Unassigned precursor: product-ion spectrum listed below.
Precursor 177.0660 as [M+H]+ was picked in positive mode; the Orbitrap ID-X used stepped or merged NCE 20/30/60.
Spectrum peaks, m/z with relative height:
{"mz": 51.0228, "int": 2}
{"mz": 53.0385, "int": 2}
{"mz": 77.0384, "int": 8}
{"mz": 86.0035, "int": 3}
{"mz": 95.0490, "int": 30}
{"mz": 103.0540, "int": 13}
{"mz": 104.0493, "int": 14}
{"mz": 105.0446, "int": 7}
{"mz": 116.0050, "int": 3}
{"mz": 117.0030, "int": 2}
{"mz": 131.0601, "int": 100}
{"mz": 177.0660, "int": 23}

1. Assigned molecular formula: C9H8N2O2
2. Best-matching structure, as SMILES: C(=O)(O)Cn1ncc2ccccc21
